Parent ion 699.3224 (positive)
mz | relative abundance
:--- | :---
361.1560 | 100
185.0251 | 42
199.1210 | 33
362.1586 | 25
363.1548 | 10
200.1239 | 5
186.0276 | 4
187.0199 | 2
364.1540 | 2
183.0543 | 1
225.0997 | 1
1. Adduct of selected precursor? [2M+Na]+
2. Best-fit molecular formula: C17H26N2O3S
3. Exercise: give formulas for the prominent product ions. 361.1560 C17H26N2NaO3S+, 199.1210 C11H16N2Na+, 185.0251 C6H10NaO3S+
4. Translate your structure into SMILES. CC(C)CS(=O)(=O)CC(=O)N1CC(C)CN(C)c2ccccc21
5. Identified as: 1-(3,5-dimethyl-2,3,4,5-tetrahydro-1H-1,5-benzodiazepin-1-yl)-2-(2-methylpropanesulfonyl)ethan-1-one
6. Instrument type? Bruker timsTOF Pro 2
7. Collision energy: 60 eV
8. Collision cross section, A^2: 265.8
